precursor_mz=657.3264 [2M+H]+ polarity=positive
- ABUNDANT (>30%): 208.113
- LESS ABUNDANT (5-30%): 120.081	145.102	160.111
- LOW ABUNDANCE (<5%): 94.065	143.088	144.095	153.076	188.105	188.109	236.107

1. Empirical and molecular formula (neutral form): C19H21FN2O2
2. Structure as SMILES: CC(C)(F)C(=O)NC(Cc1ccccc1)C(=O)Nc1ccccc1
3. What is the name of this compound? (2R)-2-(2-fluoro-2-methylpropanamido)-N,3-diphenylpropanamide
4. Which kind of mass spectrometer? Bruker timsTOF Pro 2
5. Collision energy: 60 eV
6. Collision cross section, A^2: 243.7
